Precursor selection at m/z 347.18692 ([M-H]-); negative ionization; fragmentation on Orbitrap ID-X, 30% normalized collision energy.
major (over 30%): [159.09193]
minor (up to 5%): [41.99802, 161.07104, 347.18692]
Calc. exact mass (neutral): 348.1950. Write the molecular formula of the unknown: C21H24N4O. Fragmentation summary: 161.07104 C9H9N2O-, 159.09193 C10H11N2-. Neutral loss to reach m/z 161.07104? C12H14N2. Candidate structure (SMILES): Cc1ccc(NC(=O)N2CC(n3c(C(C)C)nc4ccccc43)C2)cc1.
